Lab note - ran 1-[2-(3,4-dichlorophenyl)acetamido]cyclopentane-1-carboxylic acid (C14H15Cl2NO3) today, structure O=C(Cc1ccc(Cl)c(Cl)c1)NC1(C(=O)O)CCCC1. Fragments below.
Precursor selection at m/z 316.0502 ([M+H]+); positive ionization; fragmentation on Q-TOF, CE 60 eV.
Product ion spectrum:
84.0809: 1000
158.9771: 479
122.9997: 182
67.0543: 123
124.0075: 79
89.0387: 66
136.0511: 60
98.9995: 41
132.9617: 25
Collision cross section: 165.8
